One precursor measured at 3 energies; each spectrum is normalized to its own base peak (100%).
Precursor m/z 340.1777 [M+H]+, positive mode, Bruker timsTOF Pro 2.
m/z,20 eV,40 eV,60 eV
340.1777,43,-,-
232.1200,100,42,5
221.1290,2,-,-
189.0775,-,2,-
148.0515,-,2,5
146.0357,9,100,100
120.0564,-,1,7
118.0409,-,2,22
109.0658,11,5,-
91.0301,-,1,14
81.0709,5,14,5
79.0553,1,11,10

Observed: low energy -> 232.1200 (C11H14N5O+) base peak; high energy -> 146.0357 (C7H4N3O+) base peak.
1. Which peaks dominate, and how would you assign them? 232.1200 C11H14N5O+, 146.0357 C7H4N3O+, 118.0409 C6H4N3+, 109.0658 C7H9O+, 91.0301 C5H3N2+, 81.0709 C6H9+, 79.0553 C6H7+
2. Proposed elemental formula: C18H21N5O2
3. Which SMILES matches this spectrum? O=C(c1cnc2cccnn12)N1CCN(C(=O)C2CC23CCC3)CC1
